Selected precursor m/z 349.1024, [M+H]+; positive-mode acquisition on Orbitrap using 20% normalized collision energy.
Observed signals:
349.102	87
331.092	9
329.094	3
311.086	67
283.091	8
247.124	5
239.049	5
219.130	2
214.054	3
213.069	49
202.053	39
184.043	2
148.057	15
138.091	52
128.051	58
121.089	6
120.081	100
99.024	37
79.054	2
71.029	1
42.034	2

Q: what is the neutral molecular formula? C14H18F2N2O4S
Please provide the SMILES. c1ccc(S(=O)(=O)N2CCC(F)(F)C(C(=O)O)C2)cc1N(C)C
